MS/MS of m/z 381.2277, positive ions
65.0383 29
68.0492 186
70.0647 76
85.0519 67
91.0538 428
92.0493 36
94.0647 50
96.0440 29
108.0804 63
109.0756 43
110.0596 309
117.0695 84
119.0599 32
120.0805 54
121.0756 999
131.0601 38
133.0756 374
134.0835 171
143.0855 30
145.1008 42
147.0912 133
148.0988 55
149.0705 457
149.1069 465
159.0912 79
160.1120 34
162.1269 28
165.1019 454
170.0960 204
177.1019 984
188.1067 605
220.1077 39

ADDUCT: [M+H]+
CANDIDATE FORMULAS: C12H26F2N10O2 (-1.1 ppm), C22H28N4O2 (-2.1 ppm), C14H30ClFN8O (-2.9 ppm), C15H33FN6S2 (+3.2 ppm), C16H33ClN4O4 (+3.7 ppm); 24 CHNOPSFCl formulas within 5 ppm
FORMULA: C22H28N4O2
FRAGMENTS: 188.1067 C12H14NO+; 177.1019 C10H13N2O+; 165.1019 C9H13N2O+; 149.1069 C9H13N2+; 149.0705 C8H9N2O+; 133.0756 C8H9N2+; 121.0756 C7H9N2+; 91.0538 C7H7+
GROUPS: urea; benzene ring; pyridine; morpholine; pyrrolidine
SMILES: O=C(NCc1cccnc1N1CCOCC1)N1CCCC1Cc1ccccc1
INSTRUMENT: Orbitrap ID-X
COLLISION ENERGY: NCE 60%
